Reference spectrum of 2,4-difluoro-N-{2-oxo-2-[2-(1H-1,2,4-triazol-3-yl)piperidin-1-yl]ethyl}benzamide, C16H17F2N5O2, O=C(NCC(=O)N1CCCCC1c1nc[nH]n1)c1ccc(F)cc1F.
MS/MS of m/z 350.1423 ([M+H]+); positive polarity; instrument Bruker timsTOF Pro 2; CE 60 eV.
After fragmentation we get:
(70.041, 5) C2H4N3+|(84.082, 30) C5H10N+|(113.021, 14) C6H3F2+|(136.088, 2)|(141.015, 100) C7H3F2O+
